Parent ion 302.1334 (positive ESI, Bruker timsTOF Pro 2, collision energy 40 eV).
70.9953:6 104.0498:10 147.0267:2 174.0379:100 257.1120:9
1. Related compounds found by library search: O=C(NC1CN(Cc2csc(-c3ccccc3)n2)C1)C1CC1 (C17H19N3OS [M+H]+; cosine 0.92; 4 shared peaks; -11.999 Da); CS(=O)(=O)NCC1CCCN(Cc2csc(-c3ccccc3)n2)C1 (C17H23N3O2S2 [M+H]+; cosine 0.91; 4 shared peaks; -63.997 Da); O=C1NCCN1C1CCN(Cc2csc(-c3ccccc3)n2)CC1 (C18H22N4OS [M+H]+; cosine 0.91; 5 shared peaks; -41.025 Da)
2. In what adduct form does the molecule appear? [M+H]+
3. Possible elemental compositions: C13H20FN3O2S (+0.3 ppm), C16H19N3OS (+4.1 ppm), C18H17F2NO (-5.6 ppm), C10H19ClF3N5 (-6.6 ppm), C10H22Cl2FN5 (+8.3 ppm); 32 CHNOPSFCl formulas within 10 ppm
4. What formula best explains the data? C16H19N3OS
5. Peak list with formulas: 257.1120 C15H17N2S+, 174.0379 C10H8NS+, 104.0498 C7H6N+
6. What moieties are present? amide; tertiary amine; benzene ring; piperidine; thiazole
7. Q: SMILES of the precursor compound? NC(=O)C1CCCCN1Cc1csc(-c2ccccc2)n1
